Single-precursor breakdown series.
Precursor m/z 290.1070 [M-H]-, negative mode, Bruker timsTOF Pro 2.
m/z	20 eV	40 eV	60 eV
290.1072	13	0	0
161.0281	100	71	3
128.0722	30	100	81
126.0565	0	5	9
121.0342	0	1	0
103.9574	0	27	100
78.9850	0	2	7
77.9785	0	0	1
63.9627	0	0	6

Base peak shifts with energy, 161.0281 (C6H9O3S-) first, then 103.9574 (C2O3S-) at the top of the ramp.
Q: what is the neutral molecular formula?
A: C12H21NO5S
Q: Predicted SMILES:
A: CC(C)(C)S(=O)(=O)CC(=O)N1CCC(C(=O)O)CC1
